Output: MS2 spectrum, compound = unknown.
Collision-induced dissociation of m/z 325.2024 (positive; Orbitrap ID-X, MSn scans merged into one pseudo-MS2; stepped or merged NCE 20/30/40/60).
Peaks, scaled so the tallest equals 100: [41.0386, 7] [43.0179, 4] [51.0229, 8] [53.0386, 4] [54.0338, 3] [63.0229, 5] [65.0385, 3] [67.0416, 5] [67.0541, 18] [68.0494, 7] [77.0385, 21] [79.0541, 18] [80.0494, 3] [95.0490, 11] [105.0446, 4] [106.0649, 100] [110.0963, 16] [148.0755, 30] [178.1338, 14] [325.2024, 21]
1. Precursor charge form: [M+H]+
2. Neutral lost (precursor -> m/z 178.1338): C9H9NO
3. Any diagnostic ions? 77.0385 = phenyl
4. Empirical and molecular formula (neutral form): C19H24N4O
5. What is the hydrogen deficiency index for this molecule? 10
6. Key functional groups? amide; tertiary amine; benzene ring; piperidine; pyrrolidine; pyrazole
7. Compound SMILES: CC(=O)Nc1ccc(CN2C3CCC2CC(n2cccn2)C3)cc1
